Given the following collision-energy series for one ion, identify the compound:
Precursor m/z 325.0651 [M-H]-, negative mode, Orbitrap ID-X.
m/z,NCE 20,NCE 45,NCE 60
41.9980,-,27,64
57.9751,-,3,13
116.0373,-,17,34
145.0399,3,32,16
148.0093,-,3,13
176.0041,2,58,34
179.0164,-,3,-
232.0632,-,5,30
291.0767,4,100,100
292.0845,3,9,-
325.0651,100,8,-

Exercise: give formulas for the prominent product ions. 176.0041 C8H4N2OS-, 148.0093 C7H4N2S-, 145.0399 C8H5N2O-, 116.0373 C7H4N2-, 41.9980 CNO-. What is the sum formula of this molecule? C17H14N2O3S. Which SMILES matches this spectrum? COC(=O)c1ccc(CSc2nc(=O)c3ccccc3[nH]2)cc1.
